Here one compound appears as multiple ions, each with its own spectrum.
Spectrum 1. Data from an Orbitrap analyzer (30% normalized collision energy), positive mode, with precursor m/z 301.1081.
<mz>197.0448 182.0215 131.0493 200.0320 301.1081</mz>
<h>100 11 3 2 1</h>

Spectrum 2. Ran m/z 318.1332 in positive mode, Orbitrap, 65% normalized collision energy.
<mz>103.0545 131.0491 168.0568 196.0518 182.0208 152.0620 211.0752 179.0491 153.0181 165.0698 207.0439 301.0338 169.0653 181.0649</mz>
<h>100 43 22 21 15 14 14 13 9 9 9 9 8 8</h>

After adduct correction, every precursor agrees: 300.1008 from 301.1081 as [M+H]+; 300.0994 from 318.1332 as [M+NH4]+.
formula: C17H16O5
fragments: from the [M+NH4]+ precursor, 211.0752 C14H11O2+; 182.0208 C8H6O5+; 153.0181 C7H5O4+; 131.0491 C9H7O+; 103.0545 C8H7+
name: (E)-1-(3,4-dihydroxy-2,6-dimethoxyphenyl)-3-phenylprop-2-en-1-one
smiles: COc1cc(O)c(O)c(OC)c1C(=O)C=Cc1ccccc1
